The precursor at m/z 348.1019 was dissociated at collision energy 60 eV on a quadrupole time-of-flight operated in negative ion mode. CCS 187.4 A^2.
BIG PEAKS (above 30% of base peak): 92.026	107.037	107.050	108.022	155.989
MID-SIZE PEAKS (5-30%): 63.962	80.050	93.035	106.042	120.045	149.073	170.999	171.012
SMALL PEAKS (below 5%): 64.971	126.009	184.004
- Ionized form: [M-H]-
- Anyone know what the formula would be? C16H19N3O4S
- Any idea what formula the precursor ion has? C16H18N3O4S-
- Which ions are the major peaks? 171.012 C7H7O3S-, 170.999 C6H5NO3S-, 107.050 C7H7O-, 107.037 C6H5NO-, 80.050 C5H6N-
- Give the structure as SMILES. COc1ccc(S(=O)(=O)N2CC(NC(=O)c3cccn3C)C2)cc1
